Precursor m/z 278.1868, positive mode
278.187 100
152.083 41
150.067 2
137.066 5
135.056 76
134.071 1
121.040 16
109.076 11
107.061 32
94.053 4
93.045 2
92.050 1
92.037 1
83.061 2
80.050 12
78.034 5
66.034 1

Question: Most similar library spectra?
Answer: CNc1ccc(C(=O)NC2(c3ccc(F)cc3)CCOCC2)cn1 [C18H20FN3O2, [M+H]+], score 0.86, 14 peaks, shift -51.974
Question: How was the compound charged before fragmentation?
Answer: [M+H]+
Question: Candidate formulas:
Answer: C8H23N9S (-0.7 ppm), C15H23N3O2 (+1.8 ppm), C13H28NO3P (-4.2 ppm), C14H28ClNO2 (-4.8 ppm), C10H24ClN7 (+4.9 ppm); 7 CHNOPSFCl formulas within 10 ppm
Question: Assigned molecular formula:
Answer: C15H23N3O2
Question: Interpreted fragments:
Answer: 152.083 C7H10N3O+; 135.056 C7H7N2O+; 121.040 C6H5N2O+; 107.061 C6H7N2+; 80.050 C5H6N+
Question: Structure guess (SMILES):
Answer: CCC(NC(=O)c1ccc(NC)nc1)C1CCOCC1
Question: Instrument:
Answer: Bruker timsTOF Pro 2
Question: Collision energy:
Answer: 20/40/60 eV combined
Question: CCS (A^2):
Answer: 176.9
